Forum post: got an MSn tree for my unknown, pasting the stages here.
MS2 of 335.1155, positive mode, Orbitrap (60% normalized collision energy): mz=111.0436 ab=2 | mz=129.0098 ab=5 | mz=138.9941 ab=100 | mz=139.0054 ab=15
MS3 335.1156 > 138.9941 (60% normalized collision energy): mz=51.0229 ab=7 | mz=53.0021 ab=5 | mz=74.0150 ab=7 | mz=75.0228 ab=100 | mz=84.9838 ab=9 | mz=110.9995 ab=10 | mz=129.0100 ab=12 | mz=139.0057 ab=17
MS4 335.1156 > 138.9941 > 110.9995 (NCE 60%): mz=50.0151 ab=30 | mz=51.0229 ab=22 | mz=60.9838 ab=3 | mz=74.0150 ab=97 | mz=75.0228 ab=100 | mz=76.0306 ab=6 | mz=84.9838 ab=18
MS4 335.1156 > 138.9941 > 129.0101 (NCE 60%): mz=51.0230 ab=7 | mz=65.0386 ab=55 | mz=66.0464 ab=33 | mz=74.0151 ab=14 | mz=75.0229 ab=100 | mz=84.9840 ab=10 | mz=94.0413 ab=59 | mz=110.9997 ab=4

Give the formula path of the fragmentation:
C17H20ClN2O3+ -(C10H16N2O2)-> C7H4ClO+ -(CO)-> C6H4Cl+
{"adduct": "[M+H]+", "formula": "C17H19ClN2O3", "smiles": "CC12CCC(C(=O)N(NC(=O)c3ccccc3Cl)C1=O)C2(C)C"}
